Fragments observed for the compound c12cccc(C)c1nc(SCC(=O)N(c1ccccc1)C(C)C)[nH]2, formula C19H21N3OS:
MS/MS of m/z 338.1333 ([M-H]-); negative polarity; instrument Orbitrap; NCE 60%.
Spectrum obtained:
strong (>30%): 175.0322 [C9H7N2S-]
medium (5-30%): 118.0653 [C8H8N-] 131.0604 [C8H7N2-] 134.0965 [C9H12N-] 162.0245 [C8H6N2S-] 203.0269 [C10H7N2OS-]
weak (<5%): 57.9749 92.0497 [C6H6N-] 141.0446
